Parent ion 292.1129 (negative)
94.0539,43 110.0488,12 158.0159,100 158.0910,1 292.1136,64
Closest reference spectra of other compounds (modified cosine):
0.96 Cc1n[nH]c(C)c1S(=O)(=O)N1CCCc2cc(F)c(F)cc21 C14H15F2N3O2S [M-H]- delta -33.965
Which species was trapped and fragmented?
[M-H]-
Formulas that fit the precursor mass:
C8H18F3N3O5 (+1.1 ppm), C14H19N3O2S (+1.3 ppm), C9H20ClN7S (+4.2 ppm), C11H21Cl2N5 (+9.5 ppm), C12H18F3N3S (+9.6 ppm); 28 CHNOPSFCl formulas within 10 ppm
What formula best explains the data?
C14H19N3O2S
Annotation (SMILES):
CCc1cccc(N(C)S(=O)(=O)c2c(C)n[nH]c2C)c1
MS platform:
Bruker timsTOF Pro 2
Collision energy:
stepped 20/40/60 eV
Collision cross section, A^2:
164.6
